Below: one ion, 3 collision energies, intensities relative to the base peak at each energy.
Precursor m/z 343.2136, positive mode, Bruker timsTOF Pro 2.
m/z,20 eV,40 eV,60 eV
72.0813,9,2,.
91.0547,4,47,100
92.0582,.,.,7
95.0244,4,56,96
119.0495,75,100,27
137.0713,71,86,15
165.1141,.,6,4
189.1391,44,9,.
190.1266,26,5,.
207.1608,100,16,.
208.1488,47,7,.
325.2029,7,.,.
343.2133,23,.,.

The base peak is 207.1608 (C11H19N4+) when the collision energy is low and 91.0547 (C7H7+) when it is high.
1. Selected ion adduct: [M+H]+
2. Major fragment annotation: 207.1608 C11H19N4+, 189.1391 C12H17N2+, 137.0713 C7H9N2O+, 119.0495 C8H7O+, 95.0244 C4H3N2O+, 91.0547 C7H7+
3. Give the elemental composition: C19H26N4O2
4. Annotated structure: CCCn1cc(C(=O)NC(C)C(C)NC(=O)c2ccccc2C)cn1
5. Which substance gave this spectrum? 2-methyl-N-{3-[(1-propyl-1H-pyrazol-4-yl)formamido]butan-2-yl}benzamide
